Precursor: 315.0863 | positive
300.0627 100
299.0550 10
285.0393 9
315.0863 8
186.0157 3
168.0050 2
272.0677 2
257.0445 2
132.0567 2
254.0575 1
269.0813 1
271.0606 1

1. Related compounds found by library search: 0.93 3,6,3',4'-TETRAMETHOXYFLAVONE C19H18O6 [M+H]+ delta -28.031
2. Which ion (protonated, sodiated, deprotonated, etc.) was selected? [M+H]+
3. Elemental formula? C17H14O6
4. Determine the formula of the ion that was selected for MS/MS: C17H15O6+
5. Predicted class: Phenylpropanoids and polyketides / Isoflavonoids
6. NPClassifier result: Shikimates and Phenylpropanoids / Isoflavonoids / Isoflavones
7. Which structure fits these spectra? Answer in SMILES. COc1ccc(-c2coc3cc(O)c(OC)c(O)c3c2=O)cc1
8. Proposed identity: Irisolidone
9. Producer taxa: Pueraria montana, Iris tingitana and 6 more
10. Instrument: Orbitrap ID-X
11. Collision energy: NCE 45
